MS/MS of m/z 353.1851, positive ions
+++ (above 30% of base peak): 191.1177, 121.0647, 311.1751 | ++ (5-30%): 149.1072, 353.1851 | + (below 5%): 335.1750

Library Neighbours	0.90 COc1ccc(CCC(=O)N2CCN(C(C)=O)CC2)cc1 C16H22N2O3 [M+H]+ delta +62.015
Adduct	[M+H]+
Candidate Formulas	C16H25ClN6O (0.0 ppm), C13H25F5N2O3 (-2.0 ppm), C21H24N2O3 (-2.5 ppm), C21H27ClF2 (+2.5 ppm), C11H25ClF4N6 (+3.7 ppm); 23 CHNOPSFCl formulas within 5 ppm
Formula	C21H24N2O3
Fragments	335.1750 C21H23N2O2+; 311.1751 C19H23N2O2+; 191.1177 C11H15N2O+; 149.1072 C9H13N2+; 121.0647 C8H9O+
Smiles	COc1ccc(CCC(=O)Nc2ccc3c(c2)N(C(C)=O)CCC3)cc1
Instrument	Orbitrap ID-X
Collision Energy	NCE 30
